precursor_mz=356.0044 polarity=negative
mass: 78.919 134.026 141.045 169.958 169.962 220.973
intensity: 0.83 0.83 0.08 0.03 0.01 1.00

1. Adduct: [M-H]-
2. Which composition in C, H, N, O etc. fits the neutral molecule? C16H12BrN3O2
3. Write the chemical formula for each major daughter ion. 220.973 C9H6BrN2-, 141.045 C9H5N2-, 134.026 C7H4NO2-, 78.919 Br-
4. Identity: 1-(3-bromophenyl)-N-(2-hydroxyphenyl)-1H-pyrazole-3-carboxamide
5. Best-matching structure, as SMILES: O=C(Nc1ccccc1O)c1ccn(-c2cccc(Br)c2)n1
6. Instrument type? Bruker timsTOF Pro 2
7. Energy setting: 40 eV
8. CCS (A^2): 180.7
